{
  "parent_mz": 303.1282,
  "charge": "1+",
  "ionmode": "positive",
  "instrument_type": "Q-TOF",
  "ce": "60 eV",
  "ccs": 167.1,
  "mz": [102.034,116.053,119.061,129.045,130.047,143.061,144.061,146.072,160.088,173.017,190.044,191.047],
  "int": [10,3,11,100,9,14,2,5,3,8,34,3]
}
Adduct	[M+H]+
Formula	C15H18N4OS
Smiles	C(SC1CCCCNC1=O)c1nc(N)c2ccccc2n1
